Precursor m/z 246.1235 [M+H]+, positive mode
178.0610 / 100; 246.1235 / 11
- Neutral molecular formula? C13H15N3O2
- Top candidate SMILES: Cc1cc(C(=O)O)c2cnn(C3CCCC3)c2n1
- MS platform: Orbitrap ID-X
- Which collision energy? NCE 30
